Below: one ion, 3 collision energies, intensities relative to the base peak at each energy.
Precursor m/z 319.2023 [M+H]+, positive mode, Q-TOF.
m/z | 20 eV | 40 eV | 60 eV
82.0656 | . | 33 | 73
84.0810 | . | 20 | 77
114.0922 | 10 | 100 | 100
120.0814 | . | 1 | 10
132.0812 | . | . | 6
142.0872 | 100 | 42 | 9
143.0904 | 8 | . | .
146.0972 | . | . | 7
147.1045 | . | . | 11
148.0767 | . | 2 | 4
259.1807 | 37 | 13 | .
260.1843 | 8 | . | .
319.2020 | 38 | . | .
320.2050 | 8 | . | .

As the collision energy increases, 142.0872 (C7H12NO2+) gives way to 114.0922 (C6H12NO+) as the dominant ion.
Annotate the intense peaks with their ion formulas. 259.1807 C16H23N2O+, 147.1045 C10H13N+, 142.0872 C7H12NO2+, 120.0814 C8H10N+, 114.0922 C6H12NO+, 84.0810 C5H10N+, 82.0656 C5H8N+. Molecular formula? C18H26N2O3. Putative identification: methyl 1-({[2-methyl-6-(propan-2-yl)phenyl]carbamoyl}methyl)pyrrolidine-2-carboxylate. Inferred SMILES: COC(=O)C1CCCN1CC(=O)Nc1c(C)cccc1C(C)C.
